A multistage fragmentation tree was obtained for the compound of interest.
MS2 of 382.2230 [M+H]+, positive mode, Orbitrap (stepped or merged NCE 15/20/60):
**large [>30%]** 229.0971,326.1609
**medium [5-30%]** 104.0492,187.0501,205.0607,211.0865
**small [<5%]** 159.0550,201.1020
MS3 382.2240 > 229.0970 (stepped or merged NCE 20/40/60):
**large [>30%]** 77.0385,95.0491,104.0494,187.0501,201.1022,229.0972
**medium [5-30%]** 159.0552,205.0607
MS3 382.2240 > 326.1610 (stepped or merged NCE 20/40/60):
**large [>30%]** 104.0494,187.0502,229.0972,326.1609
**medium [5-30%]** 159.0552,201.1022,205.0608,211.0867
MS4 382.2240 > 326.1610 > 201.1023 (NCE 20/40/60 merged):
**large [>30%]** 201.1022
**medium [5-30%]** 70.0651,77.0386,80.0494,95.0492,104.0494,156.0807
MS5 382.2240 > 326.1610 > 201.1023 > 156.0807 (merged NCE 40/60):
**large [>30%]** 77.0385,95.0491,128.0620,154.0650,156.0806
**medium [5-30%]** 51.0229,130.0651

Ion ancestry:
C21H28N5O2+ -(C8H15N3)-> C13H13N2O2+
C21H28N5O2+ -(C4H8)-> C17H20N5O2+ -(C5H7N3O)-> C12H13N2O+ -(CH3NO)-> C11H10N+
- what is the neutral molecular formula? C21H27N5O2
- Any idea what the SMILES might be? CCCOc1cn(-c2ccccc2)nc1C(=O)Nc1cc(C)nn1C(C)(C)C
